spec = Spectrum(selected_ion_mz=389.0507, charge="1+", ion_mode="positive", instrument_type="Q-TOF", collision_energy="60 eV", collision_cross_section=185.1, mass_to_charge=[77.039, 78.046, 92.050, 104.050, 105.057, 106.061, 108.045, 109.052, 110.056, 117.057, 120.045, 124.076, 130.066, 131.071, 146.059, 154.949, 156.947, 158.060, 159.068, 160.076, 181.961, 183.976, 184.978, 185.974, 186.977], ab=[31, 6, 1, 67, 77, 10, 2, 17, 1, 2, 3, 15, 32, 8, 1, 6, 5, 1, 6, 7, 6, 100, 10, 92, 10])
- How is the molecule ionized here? [M+H]+
- Neutral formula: C18H17BrN2O3
- Key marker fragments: 77.039 = phenyl
- Predicted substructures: amide; lactam; methoxy; benzene ring; aryl bromide
- Assigned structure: COc1ccccc1NC(=O)C1CC(=O)N(c2ccccc2Br)C1
